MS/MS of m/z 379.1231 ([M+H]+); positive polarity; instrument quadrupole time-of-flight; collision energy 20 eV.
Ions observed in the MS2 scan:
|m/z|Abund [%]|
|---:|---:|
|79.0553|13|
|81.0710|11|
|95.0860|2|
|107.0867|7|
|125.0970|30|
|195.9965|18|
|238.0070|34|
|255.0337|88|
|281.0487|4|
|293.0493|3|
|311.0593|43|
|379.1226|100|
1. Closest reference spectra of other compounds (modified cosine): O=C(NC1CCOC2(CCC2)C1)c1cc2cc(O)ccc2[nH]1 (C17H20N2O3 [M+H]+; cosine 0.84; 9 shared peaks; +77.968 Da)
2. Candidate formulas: C19H20ClFN2O3 (+3.1 ppm), C11H18N6O9 (+6.1 ppm), C11H28Cl2N6S2 (-9.4 ppm); 141 CHNOPSFCl formulas within 10 ppm
3. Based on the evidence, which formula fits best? C19H20ClFN2O3
4. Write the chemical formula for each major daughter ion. 311.0593 C14H13ClFN2O3+; 255.0337 C11H9ClFN2O2+; 238.0070 C11H6ClFNO2+; 195.9965 C9H4ClFNO+; 125.0970 C8H13O+
5. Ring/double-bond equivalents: 10
6. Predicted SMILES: Cc1onc(-c2c(F)cccc2Cl)c1C(=O)NC1CCOC2(CCC2)C1
